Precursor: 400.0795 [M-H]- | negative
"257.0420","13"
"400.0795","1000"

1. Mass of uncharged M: 401.0868
2. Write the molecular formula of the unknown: C19H19N3O3S2
3. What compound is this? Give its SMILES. O=C(c1ccc2cc[nH]c2c1)N1CC2CC1CC2NS(=O)(=O)c1cccs1
4. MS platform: Orbitrap ID-X
5. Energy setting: NCE 20
